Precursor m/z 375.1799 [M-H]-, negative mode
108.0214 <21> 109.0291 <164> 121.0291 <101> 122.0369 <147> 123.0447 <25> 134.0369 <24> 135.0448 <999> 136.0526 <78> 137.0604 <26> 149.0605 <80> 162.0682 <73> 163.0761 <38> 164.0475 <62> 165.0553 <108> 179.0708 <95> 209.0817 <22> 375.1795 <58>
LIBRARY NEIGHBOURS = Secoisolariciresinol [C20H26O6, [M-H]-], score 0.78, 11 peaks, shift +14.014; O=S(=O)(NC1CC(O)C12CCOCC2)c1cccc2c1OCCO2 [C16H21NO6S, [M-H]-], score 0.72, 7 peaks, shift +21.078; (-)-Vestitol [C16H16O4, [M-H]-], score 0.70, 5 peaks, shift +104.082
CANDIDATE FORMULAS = C18H20N10 (-0.2 ppm), C16H32Cl2F2N2O (+3.2 ppm), C17H29F5OS (+3.3 ppm), C21H28O6 (-3.8 ppm); 32 CHNOPSFCl formulas within 5 ppm
FORMULA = C21H28O6
FRAGMENTS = 165.0553 C9H9O3-; 135.0448 C8H7O2-; 122.0369 C7H6O2-; 121.0291 C7H5O2-; 109.0291 C6H5O2-
NP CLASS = Shikimates and Phenylpropanoids > Diarylheptanoids
GROUPS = phenol, alcohol, methoxy, benzene ring
SMILES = COc1cc(CCC(O)CC(O)CCc2ccc(O)c(OC)c2)ccc1O
NAME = 1,7-bis(4-hydroxy-3-methoxyphenyl)heptane-3,5-diol
REPORTED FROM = Zingiber officinale, Zingiber ottensii, Dioscorea oppositifolia and 1 more
INSTRUMENT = Orbitrap ID-X
COLLISION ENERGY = NCE 45%
